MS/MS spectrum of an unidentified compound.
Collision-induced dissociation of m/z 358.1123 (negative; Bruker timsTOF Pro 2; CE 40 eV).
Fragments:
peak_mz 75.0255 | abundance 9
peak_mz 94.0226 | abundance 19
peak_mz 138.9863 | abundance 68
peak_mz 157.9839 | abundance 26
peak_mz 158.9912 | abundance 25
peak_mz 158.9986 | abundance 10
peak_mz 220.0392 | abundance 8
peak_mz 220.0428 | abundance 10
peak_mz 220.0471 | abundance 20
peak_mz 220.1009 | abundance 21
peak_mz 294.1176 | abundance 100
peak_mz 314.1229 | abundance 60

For [M-H]- the neutral molecule weighs 358.1123 + 1.0073 = 359.1196.
There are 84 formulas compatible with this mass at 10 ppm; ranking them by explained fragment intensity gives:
C13H20F3NO7 +1.1 ppm, 98%
C16H22FNO5S -1.9 ppm, 98%
C15H20F2N3O3P -4.1 ppm, 98%
C16H20ClF2N3O2 -4.6 ppm, 98%
C13H22N5O3PS +4.1 ppm, 95%
Fragment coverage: C16H22FNO5S equals C13H20F3NO7. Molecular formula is C16H22FNO5S (-1.9 ppm, RDBE 6).
Assigned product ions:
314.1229 C15H21FNO3S-, loss of carbon dioxide (CO2)
220.1009 C9H18NO3S-, loss of C7H3FO2
220.0428 C11H10NO2S-, loss of C5H11FO3
157.9839 C6H3FO2S-, loss of C10H18NO3
138.9863 C6H3O2S-, loss of C10H18FNO3
94.0226 C6H3F-, loss of C10H18NO5S
Fragment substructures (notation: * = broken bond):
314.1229 *c1ccc(S(=O)(=O)N2CCC(OCC(C)C)CC2)cc1F
220.1009 *S(=O)(=O)N1CCC(OCC(C)C)CC1
157.9839 *c1ccc(S(*)(=O)=O)cc1F
94.0226 *c1ccc(*)c(F)c1
Pretty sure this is 2-fluoro-4-{[4-(2-methylpropoxy)piperidin-1-yl]sulfonyl}benzoic acid, C16H22FNO5S, SMILES S(=O)(=O)(c1ccc(C(=O)O)c(F)c1)N1CCC(OCC(C)C)CC1.
